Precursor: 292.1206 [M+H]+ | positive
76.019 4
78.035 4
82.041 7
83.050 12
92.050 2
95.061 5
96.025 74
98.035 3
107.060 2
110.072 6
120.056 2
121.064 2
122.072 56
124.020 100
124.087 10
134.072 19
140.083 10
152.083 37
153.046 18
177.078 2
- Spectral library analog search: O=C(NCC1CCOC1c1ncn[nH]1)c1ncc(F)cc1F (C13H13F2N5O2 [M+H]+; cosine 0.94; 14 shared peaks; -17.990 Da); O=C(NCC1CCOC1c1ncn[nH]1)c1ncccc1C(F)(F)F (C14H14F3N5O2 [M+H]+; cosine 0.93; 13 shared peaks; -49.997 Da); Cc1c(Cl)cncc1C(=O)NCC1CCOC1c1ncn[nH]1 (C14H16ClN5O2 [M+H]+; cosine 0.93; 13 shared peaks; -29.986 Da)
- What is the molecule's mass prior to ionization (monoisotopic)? 291.1132
- What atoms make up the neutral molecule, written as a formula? C13H14FN5O2
- Proposed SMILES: O=C(NCC1CCOC1c1ncn[nH]1)c1ncccc1F
- Instrument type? Bruker timsTOF Pro 2
- CE: 40 eV
- CCS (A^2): 162.9
